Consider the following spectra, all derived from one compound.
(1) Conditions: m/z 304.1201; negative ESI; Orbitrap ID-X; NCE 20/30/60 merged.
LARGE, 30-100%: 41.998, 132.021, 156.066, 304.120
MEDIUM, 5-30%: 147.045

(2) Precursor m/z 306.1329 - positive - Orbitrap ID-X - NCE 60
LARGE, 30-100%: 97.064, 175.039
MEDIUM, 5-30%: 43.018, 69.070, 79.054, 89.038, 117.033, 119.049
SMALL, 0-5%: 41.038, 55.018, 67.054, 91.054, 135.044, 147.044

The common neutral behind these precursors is 305.1274 from 304.1201 as [M-H]-, 305.1256 from 306.1329 as [M+H]+.
1. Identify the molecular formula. C16H19NO5
2. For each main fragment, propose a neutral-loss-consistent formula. from the [M+H]+ precursor, 175.039 C10H7O3+; 119.049 C8H7O+; 117.033 C8H5O+; 97.064 C6H9O+; 69.070 C5H9+
3. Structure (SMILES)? COc1cccc2cc(C(=O)NCC3(O)CCOCC3)oc12
